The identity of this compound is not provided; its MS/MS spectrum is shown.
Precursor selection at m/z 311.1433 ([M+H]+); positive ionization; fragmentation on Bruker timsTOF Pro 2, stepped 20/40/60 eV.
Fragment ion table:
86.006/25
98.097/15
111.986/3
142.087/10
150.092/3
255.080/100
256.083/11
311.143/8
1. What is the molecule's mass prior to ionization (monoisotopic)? 310.1351
2. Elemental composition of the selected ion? C15H23N2O3S+
3. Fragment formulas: 255.080 C11H15N2O3S+; 98.097 C6H12N+; 86.006 C3H4NS+
4. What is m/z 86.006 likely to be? C3H4NS+
5. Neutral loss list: C4H8 (butene) to 255.080
6. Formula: C15H22N2O3S
7. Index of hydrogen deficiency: 6
8. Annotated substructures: ester, amide, piperidine, thiazole
9. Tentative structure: CC1CCCN(C(=O)c2cncs2)C1C(=O)OC(C)(C)C
